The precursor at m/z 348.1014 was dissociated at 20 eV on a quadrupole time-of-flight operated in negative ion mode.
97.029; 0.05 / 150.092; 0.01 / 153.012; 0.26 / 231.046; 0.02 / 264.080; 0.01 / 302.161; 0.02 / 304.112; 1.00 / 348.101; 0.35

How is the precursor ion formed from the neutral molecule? [M-H]-. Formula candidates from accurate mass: C18H20ClNO4 (+1.7 ppm), C17H20NO5P (+2.2 ppm), C12H26F2NO2PS2 (-6.8 ppm), C10H25FN3O3PS2 (+8.0 ppm); 87 CHNOPSFCl formulas within 10 ppm. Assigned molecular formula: C18H20ClNO4. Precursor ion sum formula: C18H19ClNO4-. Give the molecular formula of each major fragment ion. 304.112 C17H19ClNO2-, 153.012 C8H6ClO-, 97.029 C5H5O2-. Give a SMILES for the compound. CC1(C)COC(c2cccc(Cl)c2)CN1Cc1ccc(C(=O)O)o1.
